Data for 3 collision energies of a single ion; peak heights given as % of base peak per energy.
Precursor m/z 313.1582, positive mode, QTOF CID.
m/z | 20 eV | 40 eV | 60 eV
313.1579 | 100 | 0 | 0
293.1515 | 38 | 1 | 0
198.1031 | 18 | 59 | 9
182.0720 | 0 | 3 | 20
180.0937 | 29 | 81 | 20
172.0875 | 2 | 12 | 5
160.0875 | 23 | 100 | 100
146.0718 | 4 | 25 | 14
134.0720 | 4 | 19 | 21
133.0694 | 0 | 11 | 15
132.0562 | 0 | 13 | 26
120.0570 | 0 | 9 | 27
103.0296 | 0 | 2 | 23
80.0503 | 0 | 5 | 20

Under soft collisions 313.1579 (C16H18FN6+) leads; under hard collisions 160.0875 (C9H10N3+) leads.
1. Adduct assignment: [M+H]+
2. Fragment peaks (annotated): 293.1515 C16H17N6+; 198.1031 C12H12N3+; 182.0720 C11H8N3+; 180.0937 C9H11FN3+; 172.0875 C10H10N3+; 160.0875 C9H10N3+; 146.0718 C8H8N3+; 134.0720 C7H8N3+
3. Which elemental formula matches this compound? C16H17FN6
4. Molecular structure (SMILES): CN(CC1CC(F)CN1c1cccnn1)c1ccc(C#N)cn1
